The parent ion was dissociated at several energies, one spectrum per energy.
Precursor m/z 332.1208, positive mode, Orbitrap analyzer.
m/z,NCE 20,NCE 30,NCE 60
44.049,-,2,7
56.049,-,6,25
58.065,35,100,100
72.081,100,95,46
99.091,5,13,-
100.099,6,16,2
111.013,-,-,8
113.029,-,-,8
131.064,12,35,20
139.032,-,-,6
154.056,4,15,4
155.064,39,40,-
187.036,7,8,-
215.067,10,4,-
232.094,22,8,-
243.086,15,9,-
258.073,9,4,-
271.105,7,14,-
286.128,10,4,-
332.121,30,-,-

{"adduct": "[M+H]+", "fragments": "286.128 C12H22N4S2+; 271.105 C11H19N4S2+; 232.094 C9H18N3S2+; 215.067 C9H15N2S2+; 155.064 C7H11N2S+; 154.056 C7H10N2S+; 131.064 C5H11N2S+; 100.099 C5H12N2+", "formula": "C12H21N5O2S2", "class": "Organoheterocyclic compounds > Azoles > Thiazoles", "smiles": "CNC(=C[N+](=O)[O-])NCCSCc1csc(CN(C)C)n1", "name": "Axid Ar"}
